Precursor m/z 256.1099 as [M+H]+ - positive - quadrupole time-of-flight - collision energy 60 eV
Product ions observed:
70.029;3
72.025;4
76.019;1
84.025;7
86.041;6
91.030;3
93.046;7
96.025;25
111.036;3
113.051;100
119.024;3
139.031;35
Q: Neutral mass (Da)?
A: 255.1019
Q: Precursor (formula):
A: C11H15FN3O3+
Q: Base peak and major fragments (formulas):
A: 139.031 C6H4FN2O+, 113.051 C5H6FN2+, 111.036 C5H4FN2+, 96.025 C5H3FN+
Q: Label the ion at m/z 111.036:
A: C5H4FN2+
Q: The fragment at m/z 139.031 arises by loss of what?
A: C5H11NO2
Q: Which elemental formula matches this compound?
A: C11H14FN3O3
Q: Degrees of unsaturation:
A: 6
Q: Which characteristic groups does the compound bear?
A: alcohol; urea; pyridine; morpholine; aryl fluoride
Q: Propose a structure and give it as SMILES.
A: O=C(Nc1ccncc1F)N1CCOCC1CO
Q: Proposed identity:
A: (3S)-N-(3-fluoropyridin-4-yl)-3-(hydroxymethyl)morpholine-4-carboxamide
